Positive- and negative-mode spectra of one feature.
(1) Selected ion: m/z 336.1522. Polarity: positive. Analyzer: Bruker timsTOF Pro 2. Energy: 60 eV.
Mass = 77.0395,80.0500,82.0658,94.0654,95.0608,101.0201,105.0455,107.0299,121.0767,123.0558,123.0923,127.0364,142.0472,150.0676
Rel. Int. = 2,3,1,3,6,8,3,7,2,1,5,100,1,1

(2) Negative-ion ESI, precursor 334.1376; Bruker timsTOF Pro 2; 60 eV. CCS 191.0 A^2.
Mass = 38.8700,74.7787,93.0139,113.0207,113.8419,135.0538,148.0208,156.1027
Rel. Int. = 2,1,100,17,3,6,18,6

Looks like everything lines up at 335.1449 from 336.1522 as [M+H]+, 335.1449 from 334.1376 as [M-H]- neutral.
{"formula": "C17H19F2N3O2", "fragments": "from the [M+H]+ precursor, 127.0364 C7H5F2+, 95.0608 C5H7N2+", "smiles": "CC1Cc2c(nn(C)c2C(=O)NCc2cc(F)ccc2F)C(C)O1"}
